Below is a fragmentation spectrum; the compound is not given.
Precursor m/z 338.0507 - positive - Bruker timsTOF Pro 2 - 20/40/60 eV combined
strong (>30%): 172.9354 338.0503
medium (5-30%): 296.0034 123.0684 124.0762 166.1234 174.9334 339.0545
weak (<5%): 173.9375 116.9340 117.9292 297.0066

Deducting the [M+H]+ adduct from the precursor gives 338.0507 - 1.0073 = 337.0434 Da.
Elemental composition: C14H16BrN3O2, +2.5 ppm, RDBE 8.
Proposed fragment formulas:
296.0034 C11H11BrN3O2+, loss of propene (C3H6)
172.9354 C4H2BrN2O+, loss of C10H15NO
166.1234 C10H16NO+, loss of C4HBrN2O
124.0762 C7H10NO+, loss of C7H7BrN2O
123.0684 C7H9NO+, loss of C7H8BrN2O
These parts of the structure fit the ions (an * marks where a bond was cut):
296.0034 *Oc1ccc(NC(=O)c2[nH]ncc2Br)c(C)c1
172.9354 *C(=O)c1[nH]ncc1Br
166.1234 *Nc1ccc(OC(C)C)cc1C
124.0762 *Nc1ccc(O*)cc1C
The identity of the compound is Cc1cc(OC(C)C)ccc1NC(=O)c1[nH]ncc1Br, formula C14H16BrN3O2.
